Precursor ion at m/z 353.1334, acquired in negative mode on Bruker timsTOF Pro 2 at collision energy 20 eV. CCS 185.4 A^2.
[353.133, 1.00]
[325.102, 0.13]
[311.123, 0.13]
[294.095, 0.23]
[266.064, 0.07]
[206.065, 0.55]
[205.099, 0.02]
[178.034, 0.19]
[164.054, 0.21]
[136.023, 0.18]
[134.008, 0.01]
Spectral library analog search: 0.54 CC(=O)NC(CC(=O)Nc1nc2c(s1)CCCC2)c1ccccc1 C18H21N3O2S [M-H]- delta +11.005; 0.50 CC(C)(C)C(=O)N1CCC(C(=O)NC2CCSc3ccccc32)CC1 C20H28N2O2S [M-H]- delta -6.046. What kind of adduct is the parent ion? [M-H]-. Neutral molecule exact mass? 354.1402. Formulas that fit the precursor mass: C11H24FN6O2PS (+1.0 ppm), C20H22N2O2S (+1.3 ppm), C11H23ClN6O5 (-3.3 ppm), C12H21ClF2N6O2 (+6.8 ppm); 77 CHNOPSFCl formulas within 10 ppm. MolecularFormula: C20H22N2O2S. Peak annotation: 294.095 C18H16NOS-; 206.065 C11H12NOS-; 178.034 C9H8NOS-; 164.054 C9H10NS-; 136.023 C7H6NS-. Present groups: amide, thioether, benzene ring. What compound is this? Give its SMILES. CC(=O)NC(CC(=O)NC1CCSc2ccccc21)c1ccccc1.
